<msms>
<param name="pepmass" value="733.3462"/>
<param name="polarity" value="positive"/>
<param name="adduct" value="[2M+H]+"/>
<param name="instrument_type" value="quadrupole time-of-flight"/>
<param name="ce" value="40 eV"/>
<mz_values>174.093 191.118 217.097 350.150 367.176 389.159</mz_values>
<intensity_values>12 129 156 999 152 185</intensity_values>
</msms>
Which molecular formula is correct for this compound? C20H22N4O3. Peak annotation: 367.176 C20H23N4O3+; 350.150 C20H20N3O3+; 217.097 C12H13N2O2+; 191.118 C11H15N2O+. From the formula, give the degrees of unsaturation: 12. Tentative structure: CC(=O)Nc1cccc2c1CCN(C(=O)Nc1ccc(C)c(C(N)=O)c1)C2.
